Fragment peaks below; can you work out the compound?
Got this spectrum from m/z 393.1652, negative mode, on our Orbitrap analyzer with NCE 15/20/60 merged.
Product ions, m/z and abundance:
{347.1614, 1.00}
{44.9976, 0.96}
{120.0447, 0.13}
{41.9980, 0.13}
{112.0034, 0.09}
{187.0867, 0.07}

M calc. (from [M+HCOO]-): 393.1652 - 44.9982 = 348.1670 Da
Got 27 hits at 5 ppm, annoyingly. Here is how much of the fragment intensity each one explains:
C11H21FN8O4 +0.1 ppm, 55%
C19H25FN2OS -0.5 ppm, 58%
C14H20N8O3 +3.3 ppm, 58%
C12H22F2N8S +4.0 ppm, 58%
C18H24N2O5 -4.4 ppm, 58%
Equally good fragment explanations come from C18H24N2O5 and C14H20N8O3. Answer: C18H24N2O5, with -4.4 ppm error and RDBE 8.
How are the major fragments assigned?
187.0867 C11H11N2O-, loss of C8H14O6
120.0447 C7H6NO-, loss of C12H19NO6
112.0034 C4H2NO3-, loss of C15H23NO4
44.9976 CHO2-, loss of C18H24N2O5
41.9980 CNO-, loss of C18H25NO6; cyanate
The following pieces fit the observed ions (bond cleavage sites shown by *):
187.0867 *C1CC(NC(=O)c2ccccc2)CN1*
120.0447 *NC(=O)c1ccccc1
Confirmed: COC(=O)C1CC(NC(=O)c2ccccc2)CN1C(=O)OC(C)(C)C (C18H24N2O5).
